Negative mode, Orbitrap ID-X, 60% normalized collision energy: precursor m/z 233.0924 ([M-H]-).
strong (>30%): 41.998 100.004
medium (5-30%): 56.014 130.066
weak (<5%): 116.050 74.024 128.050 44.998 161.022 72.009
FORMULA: C12H14N2O3
FRAGMENTS: 100.004 C3H2NO3-, 56.014 C2H2NO-, 41.998 CNO-
GROUPS: carboxylic acid, urea, benzene ring
SMILES: O=C(O)CNC(=O)N1CCc2ccccc2C1
